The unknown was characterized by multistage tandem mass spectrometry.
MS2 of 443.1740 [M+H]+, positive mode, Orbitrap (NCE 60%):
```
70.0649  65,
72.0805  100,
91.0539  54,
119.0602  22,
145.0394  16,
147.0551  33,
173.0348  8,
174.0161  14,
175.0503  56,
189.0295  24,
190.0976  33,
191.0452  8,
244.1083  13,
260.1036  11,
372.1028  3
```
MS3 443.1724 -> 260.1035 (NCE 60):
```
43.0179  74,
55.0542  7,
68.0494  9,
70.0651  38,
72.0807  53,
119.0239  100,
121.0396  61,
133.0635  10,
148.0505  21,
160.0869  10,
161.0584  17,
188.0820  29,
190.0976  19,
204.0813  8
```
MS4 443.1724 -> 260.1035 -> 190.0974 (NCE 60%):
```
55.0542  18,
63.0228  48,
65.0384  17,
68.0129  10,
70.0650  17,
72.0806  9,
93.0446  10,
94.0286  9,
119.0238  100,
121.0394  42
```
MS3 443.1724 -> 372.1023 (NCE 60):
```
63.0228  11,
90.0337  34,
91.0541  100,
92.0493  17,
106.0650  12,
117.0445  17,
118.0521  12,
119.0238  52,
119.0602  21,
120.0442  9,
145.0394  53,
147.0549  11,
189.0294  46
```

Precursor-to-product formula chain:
C22H27N4O4S+ -(C4H9N)-> C18H18N3O4S+
Question: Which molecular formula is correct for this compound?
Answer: C22H26N4O4S
Question: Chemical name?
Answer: 2-METHYL-N-(3-PHENYLPROPYL)-5-[4-(PYRROLIDINE-1-CARBONYL)-1H-PYRAZOL-5-YL]FURAN-3-SULFONAMIDE
Question: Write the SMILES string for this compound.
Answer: c1(C)oc(-c2[nH]ncc2C(=O)N2CCCC2)cc1S(=O)(=O)NCCCc1ccccc1
